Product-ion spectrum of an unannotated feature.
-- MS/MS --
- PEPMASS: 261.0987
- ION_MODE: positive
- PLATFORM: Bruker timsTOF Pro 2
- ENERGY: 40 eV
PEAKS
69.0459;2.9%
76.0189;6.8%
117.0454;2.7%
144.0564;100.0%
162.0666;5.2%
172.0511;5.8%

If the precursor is [M+H]+, then M = 261.0987 - 1.0073 = 260.0914 Da.
Taking C12H12N4O3 from the 23 candidates at 10 ppm (+1.9 ppm error, RDBE 9).
Breaking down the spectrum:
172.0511 C9H6N3O+, loss of C3H7NO2
144.0564 C8H6N3+, loss of C4H7NO3
76.0189 C5H2N+, loss of C7H11N3O3
Product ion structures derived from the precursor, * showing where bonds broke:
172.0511 *C(=O)c1cc(-n2cccn2)ccn1
144.0564 *c1cc(-n2cccn2)ccn1
76.0189 *c1ccnc(*)c1
All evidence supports C12H12N4O3 with the connectivity N(CCC(=O)O)C(=O)c1cc(-n2cccn2)ccn1.
